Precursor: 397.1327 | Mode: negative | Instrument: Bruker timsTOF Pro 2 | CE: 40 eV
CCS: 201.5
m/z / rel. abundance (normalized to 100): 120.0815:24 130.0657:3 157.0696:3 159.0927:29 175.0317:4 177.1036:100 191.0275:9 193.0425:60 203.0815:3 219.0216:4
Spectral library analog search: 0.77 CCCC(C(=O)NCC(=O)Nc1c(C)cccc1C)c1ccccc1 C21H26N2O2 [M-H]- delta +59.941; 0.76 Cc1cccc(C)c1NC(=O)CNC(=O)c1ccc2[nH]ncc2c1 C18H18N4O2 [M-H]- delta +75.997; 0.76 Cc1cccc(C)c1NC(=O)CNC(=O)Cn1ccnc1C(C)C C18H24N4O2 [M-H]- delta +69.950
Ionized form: [M-H]-
Monoisotopic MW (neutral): 398.1397
Formula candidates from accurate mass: C22H23ClN2O3 (+0.6 ppm), C13H27N4O6PS (+2.7 ppm), C12H18N10O6 (-2.8 ppm); 151 CHNOPSFCl formulas within 10 ppm
Determine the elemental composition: C22H23ClN2O3
Formula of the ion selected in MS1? C22H22ClN2O3-
Identify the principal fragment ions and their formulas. 193.0425 C11H10ClO-, 191.0275 C11H8ClO-, 177.1036 C10H13N2O-, 159.0927 C10H11N2-, 120.0815 C8H10N-
Assigned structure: Cc1cccc(C)c1NC(=O)CNC(=O)C1CC12CCOc1ccc(Cl)cc12
